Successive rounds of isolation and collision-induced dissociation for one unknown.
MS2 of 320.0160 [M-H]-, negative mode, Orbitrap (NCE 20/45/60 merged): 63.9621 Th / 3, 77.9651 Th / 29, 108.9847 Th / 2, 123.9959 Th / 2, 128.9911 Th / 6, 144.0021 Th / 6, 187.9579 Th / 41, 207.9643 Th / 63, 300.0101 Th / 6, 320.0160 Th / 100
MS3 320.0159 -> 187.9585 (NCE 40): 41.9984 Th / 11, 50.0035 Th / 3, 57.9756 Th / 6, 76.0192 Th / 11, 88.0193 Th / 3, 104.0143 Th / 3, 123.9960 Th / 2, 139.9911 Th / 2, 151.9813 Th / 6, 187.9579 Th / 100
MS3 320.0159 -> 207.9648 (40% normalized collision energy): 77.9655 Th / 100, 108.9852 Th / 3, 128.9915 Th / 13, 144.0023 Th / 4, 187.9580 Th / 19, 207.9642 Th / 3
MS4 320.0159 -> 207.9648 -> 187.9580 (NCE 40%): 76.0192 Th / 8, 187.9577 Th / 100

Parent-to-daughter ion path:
C12H12ClFNO4S- -(C6H8O2)-> C6H4ClFNO2S- -(FH)-> C6H3ClNO2S-
FORMULA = C12H13ClFNO4S
SMILES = c1(Cl)ccc(S(=O)(=O)NC2CCC(C(=O)O)C2)c(F)c1
